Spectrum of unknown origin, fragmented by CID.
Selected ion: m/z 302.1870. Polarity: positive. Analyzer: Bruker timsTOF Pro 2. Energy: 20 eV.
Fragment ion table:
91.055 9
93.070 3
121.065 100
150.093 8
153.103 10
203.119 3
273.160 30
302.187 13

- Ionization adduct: [M+H]+
- Computed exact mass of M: 301.1790
- Which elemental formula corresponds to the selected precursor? C17H24N3O2+
- Exercise: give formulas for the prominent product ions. 273.160 C16H21N2O2+, 153.103 C8H13N2O+, 150.093 C9H12NO+, 121.065 C8H9O+, 91.055 C7H7+
- Deduce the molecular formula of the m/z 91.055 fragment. C7H7+
- The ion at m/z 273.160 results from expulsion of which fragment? CH3N
- Which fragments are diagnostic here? 91.055 = benzyl/tropylium
- Determine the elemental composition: C17H23N3O2
- Equivalents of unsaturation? 8
- Groups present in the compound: methoxy; secondary amine; benzene ring; pyrazole
- Predicted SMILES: COc1ccccc1CNCC1CCOC1c1ccnn1C
